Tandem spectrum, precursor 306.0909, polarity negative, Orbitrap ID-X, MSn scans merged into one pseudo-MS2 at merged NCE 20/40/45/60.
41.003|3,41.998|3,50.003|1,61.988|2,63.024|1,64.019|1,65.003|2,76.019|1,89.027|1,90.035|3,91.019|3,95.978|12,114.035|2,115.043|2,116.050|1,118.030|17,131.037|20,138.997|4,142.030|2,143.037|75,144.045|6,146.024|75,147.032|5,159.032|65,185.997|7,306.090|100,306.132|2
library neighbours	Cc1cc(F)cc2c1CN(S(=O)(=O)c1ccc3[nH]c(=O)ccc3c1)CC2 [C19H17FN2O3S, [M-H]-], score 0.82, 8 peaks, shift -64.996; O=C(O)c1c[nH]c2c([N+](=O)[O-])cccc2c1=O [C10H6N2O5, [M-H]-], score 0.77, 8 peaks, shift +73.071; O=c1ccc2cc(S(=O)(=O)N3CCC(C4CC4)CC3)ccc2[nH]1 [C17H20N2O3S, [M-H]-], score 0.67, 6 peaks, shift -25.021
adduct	[M-H]-
formula	C14H17N3O3S
fragments	41.998 CNO-
diagnostic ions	41.998 = cyanate
class	Organoheterocyclic compounds > Isoquinolines and derivatives > Isoquinolones and derivatives
groups	secondary amine; sulfonamide; benzene ring; pyridine
smiles	c12cccc(S(=O)(=O)N3CCCNCC3)c1cc[nH]c2=O
name	Hydroxyfasudil
